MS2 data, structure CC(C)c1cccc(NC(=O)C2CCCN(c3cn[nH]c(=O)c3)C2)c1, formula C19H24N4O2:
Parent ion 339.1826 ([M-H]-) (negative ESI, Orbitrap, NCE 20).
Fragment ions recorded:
s [>30%]: [339.1814 [C19H23N4O2-]]
m [5-30%]: [192.0768 [C9H10N3O2-], 269.1647, 134.0967 [C9H12N-]]
w [<5%]: [83.0244, 201.1023 [C12H13N2O-], 41.9980 [CNO-], 296.1756, 136.0508 [C6H6N3O-], 177.0660 [C9H9N2O2-]]
